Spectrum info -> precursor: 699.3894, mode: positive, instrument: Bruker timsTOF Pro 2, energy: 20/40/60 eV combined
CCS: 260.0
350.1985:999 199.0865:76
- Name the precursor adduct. [2M+H]+
- Formula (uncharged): C20H23N5O
- Main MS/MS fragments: 350.1985 C20H24N5O+, 199.0865 C12H11N2O+
- Detected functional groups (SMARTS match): amide; benzene ring; piperidine; pyrazole
- Enter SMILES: Cc1cc(C)n(-c2ccc(C(=O)N3CCCC(c4cn[nH]c4)C3)cc2)n1
